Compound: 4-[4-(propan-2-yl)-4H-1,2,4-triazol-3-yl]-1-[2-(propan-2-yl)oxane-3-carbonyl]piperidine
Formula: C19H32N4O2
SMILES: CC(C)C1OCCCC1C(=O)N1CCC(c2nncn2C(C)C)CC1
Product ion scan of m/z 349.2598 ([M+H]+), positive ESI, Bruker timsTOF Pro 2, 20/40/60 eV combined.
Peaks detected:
- S [>30%]: 349.260, 195.161, 153.115
- M [5-30%]: 277.203, 331.250, 151.099, 155.107, 136.088
Collision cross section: 183.5
